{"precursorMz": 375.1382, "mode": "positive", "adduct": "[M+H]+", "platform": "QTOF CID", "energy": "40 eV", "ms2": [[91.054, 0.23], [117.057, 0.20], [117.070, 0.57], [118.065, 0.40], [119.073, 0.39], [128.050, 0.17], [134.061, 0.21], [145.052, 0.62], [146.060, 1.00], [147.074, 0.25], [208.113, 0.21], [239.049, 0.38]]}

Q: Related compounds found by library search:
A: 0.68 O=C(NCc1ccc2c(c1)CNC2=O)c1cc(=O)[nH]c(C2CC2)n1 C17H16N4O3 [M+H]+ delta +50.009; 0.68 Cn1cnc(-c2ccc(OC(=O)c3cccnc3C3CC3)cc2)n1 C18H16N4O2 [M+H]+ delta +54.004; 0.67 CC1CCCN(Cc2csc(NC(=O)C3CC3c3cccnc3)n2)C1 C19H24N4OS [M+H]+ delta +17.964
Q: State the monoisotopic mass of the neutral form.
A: 374.1300
Q: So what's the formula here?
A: C19H22N2O4S
Q: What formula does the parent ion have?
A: C19H23N2O4S+
Q: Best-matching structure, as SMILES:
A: CNS(=O)(=O)c1ccc2c(c1)CCN2C(=O)CC(O)Cc1ccccc1
